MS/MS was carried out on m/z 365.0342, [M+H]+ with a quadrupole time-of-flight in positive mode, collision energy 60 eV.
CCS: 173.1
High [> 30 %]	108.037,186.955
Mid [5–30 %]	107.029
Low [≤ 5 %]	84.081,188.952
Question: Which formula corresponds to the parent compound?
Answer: C13H18BrFN2O2S
Question: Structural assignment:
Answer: CS(=O)(=O)N1CCC(NCc2ccc(F)c(Br)c2)CC1
Question: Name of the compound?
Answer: N-[(3-bromo-4-fluorophenyl)methyl]-1-methanesulfonylpiperidin-4-amine
